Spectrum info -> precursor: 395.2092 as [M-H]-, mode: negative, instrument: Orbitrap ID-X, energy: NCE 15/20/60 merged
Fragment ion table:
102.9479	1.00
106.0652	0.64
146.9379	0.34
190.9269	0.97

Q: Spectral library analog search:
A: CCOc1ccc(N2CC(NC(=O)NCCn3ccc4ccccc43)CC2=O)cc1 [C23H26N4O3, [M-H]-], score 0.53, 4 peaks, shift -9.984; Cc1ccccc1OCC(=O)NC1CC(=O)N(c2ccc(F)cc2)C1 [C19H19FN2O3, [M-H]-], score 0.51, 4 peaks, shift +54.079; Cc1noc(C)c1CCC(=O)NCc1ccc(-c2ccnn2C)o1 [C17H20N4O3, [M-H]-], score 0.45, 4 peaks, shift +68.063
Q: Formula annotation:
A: C22H28N4O3
Q: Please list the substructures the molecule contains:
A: tertiary amine, urea, benzene ring, piperazine
Q: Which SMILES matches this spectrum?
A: Cc1ccc(NC(=O)NCC(c2ccc3c(c2)OCO3)N2CCN(C)CC2)cc1
